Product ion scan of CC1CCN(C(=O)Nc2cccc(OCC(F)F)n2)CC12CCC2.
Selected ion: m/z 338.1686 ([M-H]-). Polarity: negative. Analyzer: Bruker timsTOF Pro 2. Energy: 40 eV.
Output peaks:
intense (30-100%) at m/z 133.041 [C7H5N2O-], 135.020 [C6H3N2O2-].
moderate (5-30%) at m/z 270.125 [C15H16N3O2-].
faint (0-5%) at m/z 159.018, 184.016, 256.150, 265.146, 270.158, 299.163 [C17H21N3O2-].
